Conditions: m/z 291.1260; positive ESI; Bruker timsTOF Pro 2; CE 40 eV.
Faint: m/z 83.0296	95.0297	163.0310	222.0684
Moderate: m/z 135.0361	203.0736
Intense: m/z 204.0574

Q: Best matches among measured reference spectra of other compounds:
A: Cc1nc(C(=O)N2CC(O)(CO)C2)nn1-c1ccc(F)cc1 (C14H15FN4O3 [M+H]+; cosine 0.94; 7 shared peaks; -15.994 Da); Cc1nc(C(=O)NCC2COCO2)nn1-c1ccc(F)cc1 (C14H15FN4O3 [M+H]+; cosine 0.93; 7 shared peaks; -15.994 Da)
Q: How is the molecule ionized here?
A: [M+H]+
Q: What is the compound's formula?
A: C14H15FN4O2
Q: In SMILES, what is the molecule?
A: Cc1nc(C(=O)N2CCCOC2)nn1-c1ccc(F)cc1
